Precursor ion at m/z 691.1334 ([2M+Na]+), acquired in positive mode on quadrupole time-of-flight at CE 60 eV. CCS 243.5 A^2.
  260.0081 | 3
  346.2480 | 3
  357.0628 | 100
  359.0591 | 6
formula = C16H15ClN2O4
precursor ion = C32H30Cl2N4NaO8+
groups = carboxylic acid, amide, benzene ring, pyrrolidine, aryl chloride
smiles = Clc1ccc(-c2nc(CC(=O)N3CCC(C(=O)O)C3)co2)cc1
